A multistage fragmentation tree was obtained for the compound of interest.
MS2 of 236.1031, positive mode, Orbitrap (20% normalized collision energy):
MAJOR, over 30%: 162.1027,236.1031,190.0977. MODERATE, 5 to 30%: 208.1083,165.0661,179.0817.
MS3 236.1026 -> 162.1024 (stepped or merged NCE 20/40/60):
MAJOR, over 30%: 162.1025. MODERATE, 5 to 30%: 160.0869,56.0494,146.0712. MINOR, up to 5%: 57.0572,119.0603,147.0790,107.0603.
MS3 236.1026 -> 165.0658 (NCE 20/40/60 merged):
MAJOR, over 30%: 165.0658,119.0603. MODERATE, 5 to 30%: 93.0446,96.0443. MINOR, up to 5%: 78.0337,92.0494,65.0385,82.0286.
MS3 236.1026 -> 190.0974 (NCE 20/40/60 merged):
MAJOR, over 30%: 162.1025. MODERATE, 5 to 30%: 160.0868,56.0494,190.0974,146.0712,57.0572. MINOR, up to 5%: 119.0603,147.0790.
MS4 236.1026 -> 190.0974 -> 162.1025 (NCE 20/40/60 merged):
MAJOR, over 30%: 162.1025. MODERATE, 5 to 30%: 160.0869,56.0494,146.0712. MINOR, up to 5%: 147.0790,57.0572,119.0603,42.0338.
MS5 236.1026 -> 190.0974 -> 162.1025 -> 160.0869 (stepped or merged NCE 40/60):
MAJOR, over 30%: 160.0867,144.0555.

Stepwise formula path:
C11H14N3O3+ -(C2H2O3)-> C9H12N3+
C11H14N3O3+ -(C3H5NO)-> C8H9N2O2+
C11H14N3O3+ -(CH2O2)-> C10H12N3O+ -(CO)-> C9H12N3+ -(H2)-> C9H10N3+
Adduct: [M+H]+
Formula: C11H13N3O3
Smiles: CN1CCN(c2cccc(C(=O)O)n2)CC1=O
Name: 6-(4-methyl-3-oxopiperazin-1-yl)pyridine-2-carboxylic acid
